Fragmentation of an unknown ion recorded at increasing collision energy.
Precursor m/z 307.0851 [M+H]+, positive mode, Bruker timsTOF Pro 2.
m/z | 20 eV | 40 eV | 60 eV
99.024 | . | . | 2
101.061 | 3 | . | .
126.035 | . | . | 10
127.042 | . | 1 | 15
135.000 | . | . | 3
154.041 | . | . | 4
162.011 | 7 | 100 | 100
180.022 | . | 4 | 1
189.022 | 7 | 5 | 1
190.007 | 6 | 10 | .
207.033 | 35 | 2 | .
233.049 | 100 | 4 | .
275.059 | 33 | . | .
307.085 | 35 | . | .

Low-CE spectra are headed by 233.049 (C12H10ClN2O+); high-CE spectra are headed by 162.011 (C9H5ClN+).
{"fragments": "275.059 C14H12ClN2O2+, 233.049 C12H10ClN2O+, 207.033 C10H8ClN2O+, 190.007 C10H5ClNO+, 162.011 C9H5ClN+, 127.042 C9H5N+, 126.035 C9H4N+", "formula": "C15H15ClN2O3", "smiles": "COC(=O)CC(C)NC(=O)c1ccc2ccc(Cl)cc2n1"}
